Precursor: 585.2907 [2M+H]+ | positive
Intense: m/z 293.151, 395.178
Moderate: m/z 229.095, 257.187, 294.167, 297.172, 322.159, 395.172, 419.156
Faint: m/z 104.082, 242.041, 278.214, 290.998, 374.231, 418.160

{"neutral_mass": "292.1423", "formula": "C15H20N2O4", "rdbe": "7", "smiles": "C(C)(C)Oc1cncc(C(=O)N2CCC(C(=O)O)CC2)c1", "name": "1-[5-(propan-2-yloxy)pyridine-3-carbonyl]piperidine-4-carboxylic acid", "instrument": "Bruker timsTOF Pro 2", "collision_energy": "20 eV", "ccs": "243.3"}
